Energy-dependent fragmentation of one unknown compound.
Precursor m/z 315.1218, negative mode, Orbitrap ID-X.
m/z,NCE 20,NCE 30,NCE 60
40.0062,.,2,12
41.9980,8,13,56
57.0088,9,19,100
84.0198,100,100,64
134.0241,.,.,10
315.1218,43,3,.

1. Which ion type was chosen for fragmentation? [M-H]-
2. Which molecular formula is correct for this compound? C14H16N6O3
3. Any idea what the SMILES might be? Nc1nonc1C(=O)NN=Cc1ccc(N2CCOCC2)cc1
